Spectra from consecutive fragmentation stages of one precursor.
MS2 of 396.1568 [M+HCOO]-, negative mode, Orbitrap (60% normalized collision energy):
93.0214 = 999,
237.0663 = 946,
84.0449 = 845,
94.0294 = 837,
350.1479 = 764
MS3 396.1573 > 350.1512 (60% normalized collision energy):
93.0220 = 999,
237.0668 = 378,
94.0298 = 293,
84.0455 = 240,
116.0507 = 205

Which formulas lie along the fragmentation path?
C21H22N3O5- -(CH2O2)-> C20H20N3O3-
Formula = C20H21N3O3
Smiles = O=C1CCCN1CCC1CN(C(=O)c2cc[nH]c(=O)c2)c2ccccc21
